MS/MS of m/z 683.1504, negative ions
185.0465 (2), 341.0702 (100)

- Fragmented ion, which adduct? [2M-H]-
- Exact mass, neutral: 342.0787
- Top-ranked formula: C16H14N4O3S
- MS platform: Bruker timsTOF Pro 2
- Collision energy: 40 eV
- CCS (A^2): 249.7
